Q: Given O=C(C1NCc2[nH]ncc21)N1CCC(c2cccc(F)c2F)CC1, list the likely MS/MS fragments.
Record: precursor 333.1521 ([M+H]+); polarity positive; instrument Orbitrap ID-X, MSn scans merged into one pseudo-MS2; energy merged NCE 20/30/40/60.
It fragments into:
**Tall (> 30 %)** 54.034, 108.055
**Medium (5–30 %)** 81.045, 198.109, 333.152
**Short (≤ 5 %)** 52.018, 53.039, 141.057, 219.068, 226.104
